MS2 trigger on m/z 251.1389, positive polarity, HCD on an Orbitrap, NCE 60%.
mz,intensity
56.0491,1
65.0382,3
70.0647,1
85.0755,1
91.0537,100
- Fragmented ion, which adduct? [M+H]+
- Molecular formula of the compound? C13H18N2O3
- Functional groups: alcohol, secondary amine, carbamate, benzene ring, piperazine
- Connectivity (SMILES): O=C(OCc1ccccc1)N1CCNCC1CO
